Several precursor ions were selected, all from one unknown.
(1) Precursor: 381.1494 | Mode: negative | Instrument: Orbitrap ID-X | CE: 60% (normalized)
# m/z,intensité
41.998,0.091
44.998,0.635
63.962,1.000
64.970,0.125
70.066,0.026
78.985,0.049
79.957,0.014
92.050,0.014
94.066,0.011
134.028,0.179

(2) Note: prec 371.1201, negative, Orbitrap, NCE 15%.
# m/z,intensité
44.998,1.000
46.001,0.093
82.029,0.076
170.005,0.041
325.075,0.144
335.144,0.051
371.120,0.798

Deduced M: 336.1512 from 381.1494 as [M+HCOO]-, 336.1507 from 371.1201 as [M+Cl]-.
Formula: C17H24N2O3S
Fragments: from the [M+HCOO]- precursor, 134.028 C4H8NO2S-; 78.985 CH3O2S-; 64.970 HO2S-; 63.962 O2S-; 41.998 CNO-
Smiles: O=C(NC(c1ccccc1)C1CCCC1)N1CCS(=O)(=O)CC1
